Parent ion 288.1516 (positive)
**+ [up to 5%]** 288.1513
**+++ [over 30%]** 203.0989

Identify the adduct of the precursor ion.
[M+H]+
What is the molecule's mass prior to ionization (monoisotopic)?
287.1434
Composition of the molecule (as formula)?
C16H18FN3O
Exercise: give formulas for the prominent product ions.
203.0989 C12H12FN2+
Structure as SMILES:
c1c(C)cnn1-c1ccc(C(C)NC(=O)C2CC2)cc1F
Instrument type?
Bruker timsTOF Pro 2
Collision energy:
20 eV
Collision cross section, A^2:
174.8
